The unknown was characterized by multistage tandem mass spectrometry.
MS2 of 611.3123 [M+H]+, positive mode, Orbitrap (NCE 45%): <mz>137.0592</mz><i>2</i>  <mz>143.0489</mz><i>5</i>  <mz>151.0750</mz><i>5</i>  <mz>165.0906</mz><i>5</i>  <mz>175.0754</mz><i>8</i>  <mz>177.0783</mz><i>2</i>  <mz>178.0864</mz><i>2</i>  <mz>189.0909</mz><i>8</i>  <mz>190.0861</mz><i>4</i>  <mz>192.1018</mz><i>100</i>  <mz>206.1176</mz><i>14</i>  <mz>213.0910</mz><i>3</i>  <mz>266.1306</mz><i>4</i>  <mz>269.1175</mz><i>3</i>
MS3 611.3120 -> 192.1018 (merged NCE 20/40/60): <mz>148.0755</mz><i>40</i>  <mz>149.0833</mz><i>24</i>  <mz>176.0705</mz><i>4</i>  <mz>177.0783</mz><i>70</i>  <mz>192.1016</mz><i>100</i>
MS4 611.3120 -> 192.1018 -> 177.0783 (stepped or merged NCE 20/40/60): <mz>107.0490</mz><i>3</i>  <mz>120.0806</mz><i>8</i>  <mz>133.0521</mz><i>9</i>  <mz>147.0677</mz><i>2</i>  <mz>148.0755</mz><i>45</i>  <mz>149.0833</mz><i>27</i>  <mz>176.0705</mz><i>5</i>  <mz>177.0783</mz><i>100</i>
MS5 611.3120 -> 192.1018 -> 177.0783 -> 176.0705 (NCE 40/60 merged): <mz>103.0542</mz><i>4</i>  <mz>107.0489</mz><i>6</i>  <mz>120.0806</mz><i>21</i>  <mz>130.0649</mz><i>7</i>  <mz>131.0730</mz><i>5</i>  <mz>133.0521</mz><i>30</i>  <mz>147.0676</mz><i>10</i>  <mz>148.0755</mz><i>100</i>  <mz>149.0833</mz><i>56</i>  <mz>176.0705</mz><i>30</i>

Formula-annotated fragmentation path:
C37H43N2O6+ -(C26H29NO4)-> C11H14NO2+ -(CH3)-> C10H11NO2+ -(H)-> C10H10NO2+
{"formula": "C37H42N2O6", "class": "Organoheterocyclic compounds > Isoquinolines and derivatives > Benzylisoquinolines", "smiles": "COc1cc2c(cc1O)C(Cc1ccc(O)c(Oc3ccc(CC4c5cc(OC)c(OC)cc5CCN4C)cc3)c1)N(C)CC2", "name": "Daurisoline", "reported_from": "Menispermum dauricum, Huberantha nitidissima"}
